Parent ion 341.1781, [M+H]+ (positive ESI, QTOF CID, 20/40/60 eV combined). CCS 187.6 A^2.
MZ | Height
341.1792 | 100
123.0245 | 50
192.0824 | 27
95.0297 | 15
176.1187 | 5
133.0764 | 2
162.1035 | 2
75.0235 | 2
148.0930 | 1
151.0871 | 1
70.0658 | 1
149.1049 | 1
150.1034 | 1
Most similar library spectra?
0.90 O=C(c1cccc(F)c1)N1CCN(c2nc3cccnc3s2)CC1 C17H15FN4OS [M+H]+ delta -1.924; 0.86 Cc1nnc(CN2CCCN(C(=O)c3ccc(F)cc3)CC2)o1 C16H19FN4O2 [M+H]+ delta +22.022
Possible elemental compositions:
C19H21FN4O (+2.6 ppm), C11H22F6N4O (+3.1 ppm), C9H19F3N10O (+3.8 ppm), C22H20N4 (+6.0 ppm), C18H25FO5 (+6.5 ppm); 43 CHNOPSFCl formulas within 10 ppm
What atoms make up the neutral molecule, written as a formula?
C19H21FN4O
Formula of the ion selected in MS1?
C19H22FN4O+
Compound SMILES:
C1CN(C(=O)c2ccc(F)cc2)CCN1c1cc(C)nc(C2CC2)n1
